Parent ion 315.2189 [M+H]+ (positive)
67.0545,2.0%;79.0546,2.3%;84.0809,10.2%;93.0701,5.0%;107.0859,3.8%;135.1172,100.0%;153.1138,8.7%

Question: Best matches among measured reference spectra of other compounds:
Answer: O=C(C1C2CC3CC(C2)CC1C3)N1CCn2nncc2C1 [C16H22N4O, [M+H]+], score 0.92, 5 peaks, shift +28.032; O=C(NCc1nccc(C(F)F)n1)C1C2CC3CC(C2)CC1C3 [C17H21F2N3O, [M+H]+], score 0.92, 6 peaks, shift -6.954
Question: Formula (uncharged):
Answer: C18H26N4O
Question: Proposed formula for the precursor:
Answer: C18H27N4O+
Question: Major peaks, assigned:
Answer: 153.1138 C7H13N4+, 135.1172 C10H15+, 84.0809 C5H10N+
Question: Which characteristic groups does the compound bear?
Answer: amide, piperidine
Question: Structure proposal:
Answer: C1(n2cncn2)CCN(C(=O)C2C3CC4CC(C3)CC2C4)CC1
Question: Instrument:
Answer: Bruker timsTOF Pro 2
Question: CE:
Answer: 40 eV
Question: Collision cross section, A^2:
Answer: 178.1
